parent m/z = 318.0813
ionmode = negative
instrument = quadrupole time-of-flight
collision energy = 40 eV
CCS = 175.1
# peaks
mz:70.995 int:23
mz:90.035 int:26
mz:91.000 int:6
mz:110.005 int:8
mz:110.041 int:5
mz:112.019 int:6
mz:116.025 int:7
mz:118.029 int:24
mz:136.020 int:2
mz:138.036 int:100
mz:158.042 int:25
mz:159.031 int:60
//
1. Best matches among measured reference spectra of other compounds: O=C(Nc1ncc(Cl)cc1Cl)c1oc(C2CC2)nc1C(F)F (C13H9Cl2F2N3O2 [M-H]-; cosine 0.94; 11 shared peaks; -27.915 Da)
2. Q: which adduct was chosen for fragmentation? [M-H]-
3. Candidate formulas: C14H11F2N5O2 (+1.6 ppm), C17H13N5S (-1.8 ppm), C10H19F2NO6S (-4.8 ppm); 59 CHNOPSFCl formulas within 10 ppm
4. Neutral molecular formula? C14H11F2N5O2
5. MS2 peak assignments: 159.031 C7H3N4O-; 158.042 C7H6F2NO-; 138.036 C7H5FNO-; 118.029 C7H4NO-; 90.035 C6H4N-
6. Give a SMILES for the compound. O=C(Nc1ccn2nccc2n1)c1oc(C2CC2)nc1C(F)F
